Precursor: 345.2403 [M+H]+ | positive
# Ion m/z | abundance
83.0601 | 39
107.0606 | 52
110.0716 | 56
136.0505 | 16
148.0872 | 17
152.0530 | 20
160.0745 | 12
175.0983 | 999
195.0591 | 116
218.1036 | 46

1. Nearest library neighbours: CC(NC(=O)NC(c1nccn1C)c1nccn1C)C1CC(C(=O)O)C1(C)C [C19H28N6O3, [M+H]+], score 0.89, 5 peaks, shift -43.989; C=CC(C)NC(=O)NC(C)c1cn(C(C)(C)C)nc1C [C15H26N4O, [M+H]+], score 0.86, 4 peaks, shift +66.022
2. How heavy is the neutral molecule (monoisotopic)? 344.2325
3. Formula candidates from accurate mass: C18H28N6O (+1.6 ppm), C15H29FN6O2 (-1.7 ppm), C17H32F4O2 (-2.4 ppm), C17H33ClN4O (-3.7 ppm), C15H32N6OS (-8.2 ppm); 18 CHNOPSFCl formulas within 10 ppm
4. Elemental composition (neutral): C18H28N6O
5. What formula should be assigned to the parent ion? C18H29N6O+
6. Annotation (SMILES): Cn1ccnc1C(NC(=O)NC1(C)C(C)(C)C1(C)C)c1nccn1C
7. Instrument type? Bruker timsTOF Pro 2
8. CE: 40 eV
9. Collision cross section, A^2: 183.0
